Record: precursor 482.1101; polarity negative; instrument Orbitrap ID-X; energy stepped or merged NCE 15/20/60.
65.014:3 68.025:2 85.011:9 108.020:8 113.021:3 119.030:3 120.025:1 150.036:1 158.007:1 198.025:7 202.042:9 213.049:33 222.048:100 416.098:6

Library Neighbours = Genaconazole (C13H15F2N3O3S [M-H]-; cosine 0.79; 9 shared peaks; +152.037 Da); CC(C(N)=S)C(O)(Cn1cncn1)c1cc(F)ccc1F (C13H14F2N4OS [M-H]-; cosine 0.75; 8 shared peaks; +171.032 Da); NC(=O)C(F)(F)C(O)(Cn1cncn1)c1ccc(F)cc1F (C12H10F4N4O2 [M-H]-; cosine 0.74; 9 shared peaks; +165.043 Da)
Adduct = [M+HCOO]-
Formula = C22H17F2N5OS
Groups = alcohol; nitrile; benzene ring; thiazole; aryl fluoride
Name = Ravuconazole
Smiles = CC(c1nc(-c2ccc(C#N)cc2)cs1)C(O)(Cn1cncn1)c1ccc(F)cc1F
